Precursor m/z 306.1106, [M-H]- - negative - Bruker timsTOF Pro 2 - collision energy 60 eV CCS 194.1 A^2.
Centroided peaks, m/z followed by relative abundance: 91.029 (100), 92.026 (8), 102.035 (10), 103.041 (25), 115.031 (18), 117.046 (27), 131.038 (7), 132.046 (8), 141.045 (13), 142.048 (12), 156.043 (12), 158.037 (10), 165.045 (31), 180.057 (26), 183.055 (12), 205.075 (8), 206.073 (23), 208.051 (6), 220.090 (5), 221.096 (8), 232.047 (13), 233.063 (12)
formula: C15H13N7O
smiles: O=C(Nc1cccc(-c2nnn[nH]2)c1)c1ccnc(C2CC2)n1
